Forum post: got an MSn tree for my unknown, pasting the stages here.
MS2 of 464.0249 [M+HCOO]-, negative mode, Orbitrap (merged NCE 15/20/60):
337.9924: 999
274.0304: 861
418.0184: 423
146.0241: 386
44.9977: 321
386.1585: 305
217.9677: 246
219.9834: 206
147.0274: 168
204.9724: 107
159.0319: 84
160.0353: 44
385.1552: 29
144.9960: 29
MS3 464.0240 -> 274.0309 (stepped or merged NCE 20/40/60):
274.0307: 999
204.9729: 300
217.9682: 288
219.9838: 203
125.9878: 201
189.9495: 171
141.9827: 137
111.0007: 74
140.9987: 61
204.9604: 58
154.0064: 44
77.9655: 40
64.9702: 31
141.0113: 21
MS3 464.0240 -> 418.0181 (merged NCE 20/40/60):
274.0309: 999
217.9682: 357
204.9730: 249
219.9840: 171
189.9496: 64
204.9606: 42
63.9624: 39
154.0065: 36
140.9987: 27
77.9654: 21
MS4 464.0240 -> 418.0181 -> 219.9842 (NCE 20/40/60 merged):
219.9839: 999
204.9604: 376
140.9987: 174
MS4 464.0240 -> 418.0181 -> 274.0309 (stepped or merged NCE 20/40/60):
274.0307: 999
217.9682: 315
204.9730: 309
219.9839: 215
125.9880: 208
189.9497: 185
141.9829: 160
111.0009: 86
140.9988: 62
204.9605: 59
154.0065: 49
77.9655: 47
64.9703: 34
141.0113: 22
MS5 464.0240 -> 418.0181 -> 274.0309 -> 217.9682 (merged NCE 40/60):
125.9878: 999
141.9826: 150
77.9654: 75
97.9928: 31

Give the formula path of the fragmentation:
C17H19ClNO8S2- -(C6H6O5S)-> C11H13ClNO3S-
C17H19ClNO8S2- -(CH2O2)-> C16H17ClNO6S2- -(C9H10O3S)-> C7H7ClNO3S-
C17H19ClNO8S2- -(CH2O2)-> C16H17ClNO6S2- -(C5H4O3S)-> C11H13ClNO3S- -(C4H8)-> C7H5ClNO3S-
formula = C16H18ClNO6S2
smiles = c1coc(CS(=O)(=O)C2CCN(S(=O)(=O)c3ccc(OC)c(Cl)c3)C2)c1
name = 1-((3-chloro-4-methoxyphenyl)sulfonyl)-3-((furan-2-ylmethyl)sulfonyl)pyrrolidine
